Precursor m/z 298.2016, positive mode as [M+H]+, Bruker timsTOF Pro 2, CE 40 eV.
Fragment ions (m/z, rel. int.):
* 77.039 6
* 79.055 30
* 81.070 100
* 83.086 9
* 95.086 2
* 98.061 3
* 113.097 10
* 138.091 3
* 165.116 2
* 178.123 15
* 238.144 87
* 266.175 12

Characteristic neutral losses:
CH4O (methanol) to 266.175
What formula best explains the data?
C16H27NO4
What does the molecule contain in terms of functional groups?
carboxylic acid, amide, methoxy, piperidine
Translate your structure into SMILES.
COCCC1(C(=O)N2CCCC(CCC(=O)O)C2)CCC1
